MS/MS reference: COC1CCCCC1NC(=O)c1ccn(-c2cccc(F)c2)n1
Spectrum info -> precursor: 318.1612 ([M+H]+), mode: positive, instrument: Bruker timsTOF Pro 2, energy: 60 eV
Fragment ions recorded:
strong (>30%): 134.040 160.044 [C9H5FN2+] 189.047 [C10H6FN2O+]
medium (5-30%): 95.029 [C6H4F+] 107.029 114.035 141.045
weak (<5%): 79.054 [C6H7+] 81.070 [C6H9+] 133.037
Collision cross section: 176.4
